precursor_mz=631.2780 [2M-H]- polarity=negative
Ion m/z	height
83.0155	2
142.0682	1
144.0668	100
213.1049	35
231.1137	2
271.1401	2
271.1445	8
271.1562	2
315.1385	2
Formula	C17H20N2O4
Fragments	271.1445 C16H19N2O2-; 213.1049 C13H13N2O-; 144.0668 C6H10NO3-
Smiles	c1cc2[nH]ccc2cc1CCC(=O)N1CCOCC1CC(=O)O
Instrument	Bruker timsTOF Pro 2
Collision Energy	60 eV
Ccs	243.5
